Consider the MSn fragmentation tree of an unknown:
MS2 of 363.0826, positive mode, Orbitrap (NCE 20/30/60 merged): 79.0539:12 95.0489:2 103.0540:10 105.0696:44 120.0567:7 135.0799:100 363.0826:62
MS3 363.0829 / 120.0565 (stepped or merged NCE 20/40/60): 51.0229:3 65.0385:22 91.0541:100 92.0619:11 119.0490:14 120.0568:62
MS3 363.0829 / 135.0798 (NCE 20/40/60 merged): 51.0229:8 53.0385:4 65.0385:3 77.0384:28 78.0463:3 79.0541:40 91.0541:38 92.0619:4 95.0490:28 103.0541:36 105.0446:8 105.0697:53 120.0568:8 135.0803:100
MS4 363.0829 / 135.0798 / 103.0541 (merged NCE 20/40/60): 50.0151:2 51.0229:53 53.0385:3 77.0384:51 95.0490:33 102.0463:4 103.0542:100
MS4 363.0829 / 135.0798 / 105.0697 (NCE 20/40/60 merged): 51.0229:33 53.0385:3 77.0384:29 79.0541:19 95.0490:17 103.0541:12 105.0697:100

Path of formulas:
C17H19N2O3S2+, minus C9H11N2O2S2 gives C8H8O+
C17H19N2O3S2+, minus C8H8N2O2S2 gives C9H11O+, minus CH4O gives C8H7+
C17H19N2O3S2+, minus C8H8N2O2S2 gives C9H11O+, minus CH2O gives C8H9+
State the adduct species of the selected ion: [M+H]+
Determine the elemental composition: C17H18N2O3S2
Inferred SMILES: COc1ccc(CCNc2nc3c(S(C)(=O)=O)cccc3s2)cc1
